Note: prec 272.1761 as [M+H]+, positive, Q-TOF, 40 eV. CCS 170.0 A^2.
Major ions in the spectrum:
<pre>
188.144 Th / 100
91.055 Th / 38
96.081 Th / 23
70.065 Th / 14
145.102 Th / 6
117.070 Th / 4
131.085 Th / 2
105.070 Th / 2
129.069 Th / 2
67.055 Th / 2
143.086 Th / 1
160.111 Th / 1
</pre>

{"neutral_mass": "271.1685", "precursor_ion": "C16H22N3O+", "fragments": "188.144 C13H18N+, 145.102 C11H13+, 96.081 C6H10N+, 91.055 C7H7+, 70.065 C4H8N+", "formula": "C16H21N3O", "rdbe": "8", "groups": "tertiary amine, benzene ring, piperidine", "smiles": "Cc1nnc(CN2CCC(Cc3ccccc3)CC2)o1"}
